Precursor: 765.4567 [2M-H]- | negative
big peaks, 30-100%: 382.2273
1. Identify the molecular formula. C21H29N5O2
2. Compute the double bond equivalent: 10
3. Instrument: Bruker timsTOF Pro 2
4. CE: 20/40/60 eV combined
5. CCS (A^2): 283.7
